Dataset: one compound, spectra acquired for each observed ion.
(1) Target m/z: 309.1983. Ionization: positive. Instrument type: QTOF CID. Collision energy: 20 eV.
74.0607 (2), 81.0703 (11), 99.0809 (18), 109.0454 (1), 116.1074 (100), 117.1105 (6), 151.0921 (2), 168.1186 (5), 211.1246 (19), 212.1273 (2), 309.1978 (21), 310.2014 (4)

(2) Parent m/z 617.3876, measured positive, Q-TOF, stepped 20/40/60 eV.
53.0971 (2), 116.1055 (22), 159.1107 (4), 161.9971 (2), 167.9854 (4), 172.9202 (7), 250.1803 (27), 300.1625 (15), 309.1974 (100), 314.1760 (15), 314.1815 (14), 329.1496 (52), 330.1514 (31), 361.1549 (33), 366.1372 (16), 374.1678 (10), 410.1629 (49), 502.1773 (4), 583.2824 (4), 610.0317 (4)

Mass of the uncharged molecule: 308.1910 from 309.1983 as [M+H]+; 308.1902 from 617.3876 as [2M+H]+.
{"formula": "C17H25FN2O2", "fragments": "from the [M+H]+ precursor, 211.1246 C11H16FN2O+, 168.1186 C10H15FN+, 116.1074 C6H14NO+, 99.0809 C6H11O+, 81.0703 C6H9+", "smiles": "CC(C)(CNC(=O)NC1CCOC(C)C1)c1cccc(F)c1", "name": "1-[2-(3-fluorophenyl)-2-methylpropyl]-3-(2-methyloxan-4-yl)urea"}
